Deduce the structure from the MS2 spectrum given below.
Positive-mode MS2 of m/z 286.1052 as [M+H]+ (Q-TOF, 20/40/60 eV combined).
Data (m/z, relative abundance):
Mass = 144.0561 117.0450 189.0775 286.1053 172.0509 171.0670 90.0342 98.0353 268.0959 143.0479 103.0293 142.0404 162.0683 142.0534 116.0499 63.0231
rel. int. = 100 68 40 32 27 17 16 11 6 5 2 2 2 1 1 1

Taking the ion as [M+H]+, the neutral mass is 286.1052 - 1.0073 = 285.0979 Da.
32 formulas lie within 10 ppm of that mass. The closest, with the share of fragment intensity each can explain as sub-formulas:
C12H11N7O2 +1.8 ppm, 100%
C9H12FN7O3 -2.3 ppm, 85%
C10H16N5O3P -4.0 ppm, 85%
C13H20NO2PS +9.4 ppm, 100%
Tie-break: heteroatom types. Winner C12H11N7O2 (+1.8 ppm, RDBE 11); runner-up C13H20NO2PS needs more element kinds.
Fragments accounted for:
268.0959 C12H10N7O+, loss of water (H2O)
189.0775 C9H9N4O+, loss of C3H3N3O
172.0509 C9H6N3O+, loss of C3H6N4O
171.0670 C9H7N4+, loss of C3H5N3O2
144.0561 C8H6N3+, loss of C4H6N4O2
117.0450 C7H5N2+, loss of C5H7N5O2
98.0353 C3H4N3O+, loss of C9H8N4O
90.0342 C6H4N+, loss of C6H8N6O2
Best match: N-[(5-oxo-4,5-dihydro-1H-1,2,4-triazol-3-yl)methyl]-6-(1H-pyrazol-1-yl)pyridine-2-carboxamide (C12H11N7O2), SMILES O=C(NCc1n[nH]c(=O)[nH]1)c1cccc(-n2cccn2)n1
